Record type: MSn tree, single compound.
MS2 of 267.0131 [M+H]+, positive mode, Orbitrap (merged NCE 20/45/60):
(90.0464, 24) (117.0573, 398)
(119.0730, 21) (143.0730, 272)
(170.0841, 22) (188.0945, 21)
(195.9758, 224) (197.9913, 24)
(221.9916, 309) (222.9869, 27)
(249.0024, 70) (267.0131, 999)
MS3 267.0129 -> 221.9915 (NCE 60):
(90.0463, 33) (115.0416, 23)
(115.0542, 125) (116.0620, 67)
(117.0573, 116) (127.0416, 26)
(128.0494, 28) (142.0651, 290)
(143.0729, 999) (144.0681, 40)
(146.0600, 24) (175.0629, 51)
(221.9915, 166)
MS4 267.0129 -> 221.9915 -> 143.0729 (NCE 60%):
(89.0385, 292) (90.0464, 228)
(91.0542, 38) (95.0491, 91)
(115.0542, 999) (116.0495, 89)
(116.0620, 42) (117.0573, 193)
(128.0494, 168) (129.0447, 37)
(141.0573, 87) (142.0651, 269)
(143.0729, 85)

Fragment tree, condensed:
C11H12BrN2O+ -(CH3NO)-> C10H9BrN+ -(Br)-> C10H9N+
1. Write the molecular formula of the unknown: C11H11BrN2O
2. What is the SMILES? CC1=NC(C)C(=O)Nc2cc(Br)ccc21
